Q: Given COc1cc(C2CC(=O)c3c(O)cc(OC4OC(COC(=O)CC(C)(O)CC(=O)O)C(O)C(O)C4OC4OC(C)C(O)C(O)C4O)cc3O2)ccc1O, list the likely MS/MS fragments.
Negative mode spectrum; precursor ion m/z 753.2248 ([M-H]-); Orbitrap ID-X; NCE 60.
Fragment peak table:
1) 301.070	100
2) 164.012	94
3) 151.004	76
4) 286.047	49
5) 242.058	42
6) 125.025	30
7) 174.032	27
8) 199.040	27
9) 201.019	27
10) 134.038	26
11) 57.035	22
12) 257.081	18
